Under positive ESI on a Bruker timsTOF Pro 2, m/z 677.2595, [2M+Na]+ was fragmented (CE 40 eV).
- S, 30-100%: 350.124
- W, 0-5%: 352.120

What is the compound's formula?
C15H22ClN3O3
Give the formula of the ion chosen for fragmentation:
C30H44Cl2N6NaO6+
